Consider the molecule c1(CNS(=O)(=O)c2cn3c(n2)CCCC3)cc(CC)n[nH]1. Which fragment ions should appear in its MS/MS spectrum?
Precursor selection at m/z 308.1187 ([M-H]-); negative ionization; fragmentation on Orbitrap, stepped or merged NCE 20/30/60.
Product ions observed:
Weak:
78.9729 [HNO2S-], 107.0486 [C5H5N3-], 109.0768 [C6H9N2-], 136.0878, 308.1200
Medium:
77.9651 [NO2S-], 79.9808 [H2NO2S-]
Strong:
200.0500 [C7H10N3O2S-]
